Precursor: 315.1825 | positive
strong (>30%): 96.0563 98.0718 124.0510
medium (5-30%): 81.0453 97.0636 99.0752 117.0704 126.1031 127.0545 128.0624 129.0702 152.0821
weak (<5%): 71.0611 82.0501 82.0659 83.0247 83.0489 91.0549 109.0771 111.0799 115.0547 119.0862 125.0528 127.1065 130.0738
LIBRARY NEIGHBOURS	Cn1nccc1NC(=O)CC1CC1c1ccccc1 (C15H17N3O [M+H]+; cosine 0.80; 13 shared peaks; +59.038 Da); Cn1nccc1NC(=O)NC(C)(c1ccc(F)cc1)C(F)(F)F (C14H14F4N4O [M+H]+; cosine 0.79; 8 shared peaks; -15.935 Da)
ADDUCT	[M+H]+
FORMULA	C17H22N4O2
PRECURSOR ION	C17H23N4O2+
SMILES	CCn1ncc(C)c1NC(=O)NC1c2ccccc2CCC1O
INSTRUMENT	Bruker timsTOF Pro 2
COLLISION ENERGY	60 eV
CCS	176.9
